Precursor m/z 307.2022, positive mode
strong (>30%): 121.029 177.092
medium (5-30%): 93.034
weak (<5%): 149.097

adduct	[M+H]+
neutral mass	306.1943
formula	C17H26N2O3
fragments	177.092 C11H13O2+; 121.029 C7H5O2+; 93.034 C6H5O+
smiles	CC(C)COc1cccc(C(=O)N2CC(O)C(N(C)C)C2)c1
instrument	Bruker timsTOF Pro 2
collision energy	40 eV
ccs	182.1
